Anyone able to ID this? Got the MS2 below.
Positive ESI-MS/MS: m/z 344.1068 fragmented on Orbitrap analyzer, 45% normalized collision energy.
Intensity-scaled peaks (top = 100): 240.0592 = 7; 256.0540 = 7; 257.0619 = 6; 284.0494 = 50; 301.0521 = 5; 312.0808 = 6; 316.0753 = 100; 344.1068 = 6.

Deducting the [M+H]+ adduct from the precursor gives 344.1068 - 1.0073 = 343.0995 Da.
Of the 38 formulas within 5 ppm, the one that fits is C17H17N3O3S (+1.3 ppm, RDBE 11).
Peak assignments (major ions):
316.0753 C15H14N3O3S+, loss of ethylene (C2H4)
312.0808 C16H14N3O2S+, loss of methanol (CH4O)
301.0521 C14H11N3O3S+, loss of C3H7
284.0494 C14H10N3O2S+, loss of C3H8O
256.0540 C13H10N3OS+, loss of C4H8O2
240.0592 C13H10N3S+, loss of C4H8O3
With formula C17H17N3O3S, the structure that explains the spectrum is c1(C)c(C(=O)OCC)sc2ncnc(Nc3ccccc3OC)c12.
